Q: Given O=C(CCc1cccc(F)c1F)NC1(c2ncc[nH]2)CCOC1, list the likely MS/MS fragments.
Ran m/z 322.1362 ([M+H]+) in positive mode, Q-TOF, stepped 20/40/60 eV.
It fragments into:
tall (over 30%): 109.0769,137.0717,322.1367 [C16H18F2N3O2+]
medium (5 to 30%): 95.0613,107.0609 [C6H7N2+],108.0689,109.0406,119.0612,141.0519 [C8H7F2+],154.0982,186.0731 [C9H10F2NO+]
short (up to 5%): 81.0455,101.0393,121.0457,127.0361 [C7H5F2+],155.0875
